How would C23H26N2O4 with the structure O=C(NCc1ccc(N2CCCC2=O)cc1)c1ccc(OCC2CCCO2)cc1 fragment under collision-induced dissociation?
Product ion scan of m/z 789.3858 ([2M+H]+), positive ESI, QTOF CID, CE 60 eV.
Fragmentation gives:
over 30%: m/z 174.092
5 to 30%: m/z 162.092, 205.087
